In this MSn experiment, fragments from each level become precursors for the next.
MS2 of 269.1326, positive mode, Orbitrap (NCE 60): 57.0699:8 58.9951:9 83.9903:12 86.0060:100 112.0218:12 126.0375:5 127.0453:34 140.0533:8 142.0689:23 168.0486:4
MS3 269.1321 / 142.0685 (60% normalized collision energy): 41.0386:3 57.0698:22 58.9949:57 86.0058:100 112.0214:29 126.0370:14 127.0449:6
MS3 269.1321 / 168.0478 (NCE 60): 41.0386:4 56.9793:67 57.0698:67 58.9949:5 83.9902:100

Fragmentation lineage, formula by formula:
C13H21N2O2S+, minus C6H9NO2 gives C7H12NS+
C13H21N2O2S+, minus C5H11NO gives C8H10NOS+
Q: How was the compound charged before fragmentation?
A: [M+H]+
Q: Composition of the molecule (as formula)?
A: C13H20N2O2S
Q: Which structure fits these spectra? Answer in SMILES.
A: CC(C)(C)c1ncc(C(=O)NCC2CCCO2)s1
